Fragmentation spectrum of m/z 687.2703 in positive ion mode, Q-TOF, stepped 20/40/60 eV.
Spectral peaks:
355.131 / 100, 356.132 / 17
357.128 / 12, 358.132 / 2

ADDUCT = [2M+Na]+
FORMULA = C17H21ClN4O
